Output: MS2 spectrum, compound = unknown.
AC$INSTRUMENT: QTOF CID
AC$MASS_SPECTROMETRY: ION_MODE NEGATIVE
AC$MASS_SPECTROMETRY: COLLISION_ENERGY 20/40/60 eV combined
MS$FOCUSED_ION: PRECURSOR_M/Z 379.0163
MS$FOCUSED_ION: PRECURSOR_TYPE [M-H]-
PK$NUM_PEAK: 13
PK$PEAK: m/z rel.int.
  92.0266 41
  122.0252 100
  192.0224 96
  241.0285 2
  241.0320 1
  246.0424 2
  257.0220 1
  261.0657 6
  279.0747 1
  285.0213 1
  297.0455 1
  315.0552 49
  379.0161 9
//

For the [M-H]- case the neutral comes to 379.0163 + 1.0073 = 380.0236 Da.
Considering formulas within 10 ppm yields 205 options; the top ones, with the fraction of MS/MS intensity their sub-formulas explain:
C9H12F4N4O4S2 -0.1 ppm, 100%
C8H15Cl2FN6O4S -0.2 ppm, 100%
C16H13ClN2O5S +0.5 ppm, 100%
C11H10F2N4O7S -0.7 ppm, 100%
C15H13N2O6PS +1.0 ppm, 100%
In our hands C16H13ClN2O5S and C9H12F4N4O4S2 covered the product ions equally; we went with C16H13ClN2O5S (+0.5 ppm, RDBE 11).
Assigned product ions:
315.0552 C16H12ClN2O3-, loss of sulfur dioxide (O2S)
261.0657 C16H9N2O2-, loss of ClH3O3S
192.0224 C10H7ClNO-, loss of C6H5NO4S
122.0252 C6H4NO2-, loss of C10H8ClNO3S
Conclusion: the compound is CN(C(=O)c1cccc([N+](=O)[O-])c1)C1CS(=O)(=O)c2ccc(Cl)cc21, formula C16H13ClN2O5S.
